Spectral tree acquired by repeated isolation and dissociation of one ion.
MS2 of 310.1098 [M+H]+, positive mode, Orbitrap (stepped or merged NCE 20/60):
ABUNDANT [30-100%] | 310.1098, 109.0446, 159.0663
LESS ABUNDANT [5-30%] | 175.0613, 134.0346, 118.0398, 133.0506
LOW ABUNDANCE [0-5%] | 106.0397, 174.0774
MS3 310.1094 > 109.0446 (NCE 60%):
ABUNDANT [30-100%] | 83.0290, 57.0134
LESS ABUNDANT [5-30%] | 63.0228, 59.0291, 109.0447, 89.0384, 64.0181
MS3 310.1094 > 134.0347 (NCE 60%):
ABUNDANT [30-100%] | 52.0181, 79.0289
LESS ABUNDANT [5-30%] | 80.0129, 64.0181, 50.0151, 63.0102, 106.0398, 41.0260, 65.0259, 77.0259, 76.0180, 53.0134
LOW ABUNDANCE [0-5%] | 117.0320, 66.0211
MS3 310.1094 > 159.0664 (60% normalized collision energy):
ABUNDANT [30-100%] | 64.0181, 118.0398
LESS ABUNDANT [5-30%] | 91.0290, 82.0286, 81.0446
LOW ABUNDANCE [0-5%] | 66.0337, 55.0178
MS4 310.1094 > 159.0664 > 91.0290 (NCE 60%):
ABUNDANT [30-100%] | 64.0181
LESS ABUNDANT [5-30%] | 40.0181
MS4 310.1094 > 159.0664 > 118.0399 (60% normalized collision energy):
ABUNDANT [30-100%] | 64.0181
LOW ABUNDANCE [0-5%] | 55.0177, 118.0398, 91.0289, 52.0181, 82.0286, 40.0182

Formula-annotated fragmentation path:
C16H13FN5O+ -(C9H7N5O)-> C7H6F+
{"formula": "C16H12FN5O", "smiles": "c1(-c2noc(Cc3ccc(F)cc3)n2)ccc2nnc(C)n2c1", "name": "5-[(4-FLUOROPHENYL)METHYL]-3-{3-METHYL-[1,2,4]TRIAZOLO[4,3-A]PYRIDIN-6-YL}-1,2,4-OXADIAZOLE"}
